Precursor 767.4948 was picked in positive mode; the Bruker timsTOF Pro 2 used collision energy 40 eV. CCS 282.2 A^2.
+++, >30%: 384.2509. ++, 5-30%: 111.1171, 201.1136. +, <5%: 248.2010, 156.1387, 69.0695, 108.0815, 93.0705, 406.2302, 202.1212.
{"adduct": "[2M+H]+", "formula": "C20H29N7O", "precursor_ion": "C40H59N14O2+", "groups": "amide", "smiles": "CC1(C(=O)NC2CC3(C2)CC(Nc2ccc4nnnn4n2)C3)CCCCCC1"}
